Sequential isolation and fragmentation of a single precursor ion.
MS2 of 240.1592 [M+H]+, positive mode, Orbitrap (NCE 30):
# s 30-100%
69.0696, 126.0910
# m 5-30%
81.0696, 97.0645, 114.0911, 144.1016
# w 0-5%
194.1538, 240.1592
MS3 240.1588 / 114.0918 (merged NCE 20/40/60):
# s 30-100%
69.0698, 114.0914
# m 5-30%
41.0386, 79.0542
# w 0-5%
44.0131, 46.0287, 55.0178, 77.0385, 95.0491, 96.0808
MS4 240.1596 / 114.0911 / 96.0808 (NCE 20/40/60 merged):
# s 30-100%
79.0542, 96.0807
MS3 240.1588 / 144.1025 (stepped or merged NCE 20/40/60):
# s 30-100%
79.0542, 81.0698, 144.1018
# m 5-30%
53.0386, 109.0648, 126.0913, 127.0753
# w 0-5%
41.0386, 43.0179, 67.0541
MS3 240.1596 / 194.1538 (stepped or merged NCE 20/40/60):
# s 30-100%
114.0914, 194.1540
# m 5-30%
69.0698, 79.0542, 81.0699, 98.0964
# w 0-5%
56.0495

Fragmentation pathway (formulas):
C13H22NO3+, minus C7H10O2 gives C6H12NO+, minus H2O gives C6H10N+
C13H22NO3+, minus C6H8O gives C7H14NO2+
C13H22NO3+, minus CH2O2 gives C12H20NO+
{"formula": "C13H21NO3", "smiles": "O=C(O)C1CCC(NC(=O)C2CCCC2)CC1"}
